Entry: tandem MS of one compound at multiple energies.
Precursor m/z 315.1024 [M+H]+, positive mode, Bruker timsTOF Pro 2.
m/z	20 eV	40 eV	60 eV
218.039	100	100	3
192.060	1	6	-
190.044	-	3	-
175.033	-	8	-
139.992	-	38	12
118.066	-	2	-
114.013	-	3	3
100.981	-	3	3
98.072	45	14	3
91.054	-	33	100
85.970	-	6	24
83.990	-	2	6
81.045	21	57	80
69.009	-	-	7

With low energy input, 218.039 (C10H8N3OS+) is the prominent product ion; with high energy input, 91.054 (C7H7+) is.
1. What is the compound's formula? C14H14N6OS
2. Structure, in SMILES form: O=C(NCc1cc[nH]n1)Nc1nnc(Cc2ccccc2)s1
